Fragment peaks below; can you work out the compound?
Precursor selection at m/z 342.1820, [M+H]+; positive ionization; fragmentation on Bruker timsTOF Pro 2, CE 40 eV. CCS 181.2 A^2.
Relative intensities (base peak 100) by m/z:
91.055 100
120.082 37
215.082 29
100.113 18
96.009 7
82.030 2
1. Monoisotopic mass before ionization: 341.1739
2. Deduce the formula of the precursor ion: C19H24N3O3+
3. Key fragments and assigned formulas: 215.082 C12H11N2O2+, 120.082 C8H10N+, 91.055 C7H7+
4. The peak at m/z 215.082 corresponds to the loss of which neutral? C7H13NO
5. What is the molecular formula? C19H23N3O3
6. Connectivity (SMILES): CC1CCN(C(=O)Cn2c(=O)ccn(Cc3ccccc3)c2=O)CC1
